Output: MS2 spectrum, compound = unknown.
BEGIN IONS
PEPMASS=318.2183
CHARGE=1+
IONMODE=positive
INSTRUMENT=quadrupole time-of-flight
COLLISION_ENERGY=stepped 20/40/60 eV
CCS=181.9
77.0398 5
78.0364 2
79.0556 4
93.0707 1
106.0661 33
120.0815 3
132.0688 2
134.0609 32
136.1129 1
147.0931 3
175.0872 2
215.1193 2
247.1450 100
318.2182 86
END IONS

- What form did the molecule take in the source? [M+H]+
- neutral_monoisotopic_mass: 317.2103
- What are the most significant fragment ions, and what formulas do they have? 247.1450 C14H19N2O2+, 134.0609 C8H8NO+, 106.0661 C7H8N+
- Interpret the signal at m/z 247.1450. C14H19N2O2+
- Suggest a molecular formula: C18H27N3O2
- Substructures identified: amide; methoxy; tertiary amine; pyridine; pyrrolidine
- Write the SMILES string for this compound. C1C(OC)CN(C(=O)c2cncc(CC)c2)C1CN1CCCC1
